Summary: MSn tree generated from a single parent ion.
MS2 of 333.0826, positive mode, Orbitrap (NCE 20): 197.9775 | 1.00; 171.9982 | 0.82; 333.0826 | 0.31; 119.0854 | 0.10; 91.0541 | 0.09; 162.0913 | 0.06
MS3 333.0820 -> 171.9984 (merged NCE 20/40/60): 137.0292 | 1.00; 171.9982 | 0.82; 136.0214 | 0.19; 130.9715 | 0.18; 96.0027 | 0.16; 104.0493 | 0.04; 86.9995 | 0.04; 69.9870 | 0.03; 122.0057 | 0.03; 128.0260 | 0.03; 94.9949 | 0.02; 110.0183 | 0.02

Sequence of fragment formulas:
C17H18ClN2OS+ -(C10H11NO)-> C7H7ClNS+
- Which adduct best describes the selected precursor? [M+H]+
- what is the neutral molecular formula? C17H17ClN2OS
- Inferred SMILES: CC(CNC(=O)c1cc2sc(Cl)cc2n1C)c1ccccc1
